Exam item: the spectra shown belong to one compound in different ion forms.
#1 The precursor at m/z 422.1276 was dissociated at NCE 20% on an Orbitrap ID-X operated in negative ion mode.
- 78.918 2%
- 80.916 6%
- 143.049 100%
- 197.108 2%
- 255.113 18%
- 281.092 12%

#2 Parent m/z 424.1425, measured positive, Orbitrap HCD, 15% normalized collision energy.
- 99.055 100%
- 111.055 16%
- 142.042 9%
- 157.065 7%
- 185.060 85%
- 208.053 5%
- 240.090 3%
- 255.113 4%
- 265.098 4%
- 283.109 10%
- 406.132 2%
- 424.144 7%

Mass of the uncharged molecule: 423.1349 from 422.1276 as [M-H]-; 423.1352 from 424.1425 as [M+H]+.
FORMULA	C23H22ClN3O3
FRAGMENTS	from the [M+H]+ precursor, 283.109 C16H15N2O3+; 185.060 C12H9O2+; 142.042 C7H9ClN+; 111.055 C5H7N2O+; 99.055 C4H7N2O+
SMILES	CC(CC(=O)Nc1cccc(Cl)c1C)=NNC(=O)COc1ccc2ccccc2c1
